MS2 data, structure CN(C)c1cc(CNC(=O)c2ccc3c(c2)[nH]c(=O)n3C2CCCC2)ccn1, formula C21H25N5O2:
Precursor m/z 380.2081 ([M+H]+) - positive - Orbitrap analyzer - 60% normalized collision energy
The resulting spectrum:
strong (>30%): 161.0346
medium (5-30%): 312.1461 152.1183 151.1105 151.0502 136.0996 135.0917 123.0916 106.0651
weak (<5%): 229.0976 150.1026 136.0869 135.0553 133.0397 120.0682 94.0651 92.0494
